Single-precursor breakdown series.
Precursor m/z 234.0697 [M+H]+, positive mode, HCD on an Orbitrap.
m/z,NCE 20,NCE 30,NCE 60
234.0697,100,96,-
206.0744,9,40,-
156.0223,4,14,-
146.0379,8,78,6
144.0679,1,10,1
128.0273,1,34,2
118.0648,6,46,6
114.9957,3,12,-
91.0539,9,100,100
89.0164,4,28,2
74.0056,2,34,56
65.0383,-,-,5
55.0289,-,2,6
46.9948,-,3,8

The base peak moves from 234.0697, C11H12N3OS+, at the lowest energy to 91.0539, C7H7+, at the highest.
Q: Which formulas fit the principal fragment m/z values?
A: 206.0744 C10H12N3S+, 156.0223 C5H6N3OS+, 128.0273 C4H6N3S+, 91.0539 C7H7+
Q: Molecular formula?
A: C11H11N3OS
Q: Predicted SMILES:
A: CSc1nc(=O)c(Cc2ccccc2)n[nH]1
Q: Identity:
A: 6-Benzyl-3-(methylsulfanyl)-1,2,4-triazin-5(2H)-one
